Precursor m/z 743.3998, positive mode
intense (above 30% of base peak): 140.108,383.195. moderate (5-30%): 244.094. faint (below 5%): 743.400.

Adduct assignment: [2M+Na]+. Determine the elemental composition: C20H28N2O4. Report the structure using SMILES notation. CC(C)(C)C(=O)Nc1cccc(C(=O)OCCN2CCCCCC2=O)c1. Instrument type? Bruker timsTOF Pro 2. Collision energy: 20/40/60 eV combined. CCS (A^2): 262.4.
